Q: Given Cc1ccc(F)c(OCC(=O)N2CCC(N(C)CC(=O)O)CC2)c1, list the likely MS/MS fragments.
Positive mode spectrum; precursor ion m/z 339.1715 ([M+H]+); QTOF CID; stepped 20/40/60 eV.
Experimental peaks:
  Ion m/z        RA annotation
   68.050         6    C4H6N+
   82.066        15    C5H8N+
   83.030         6    C5H4F+
   83.073        17    C5H9N+
   84.081        35   C5H10N+
   91.055        21     C7H7+
   95.030         4    C6H4F+
   96.081        12   C6H10N+
   97.089        12   C6H11N+
  102.055         9  C4H8NO2+
  109.045        43    C7H6F+
  111.061        21    C7H8F+
  119.050         5    C8H7O+
  125.084        12  C7H11NO+
  139.056        51   C8H8FO+
  196.077        11 C10H11FNO2+
  222.129        32 C13H17FNO+
  250.124       100 C14H17FNO2+
  339.172        73 C17H24FN2O4+
Ion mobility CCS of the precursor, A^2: 178.8
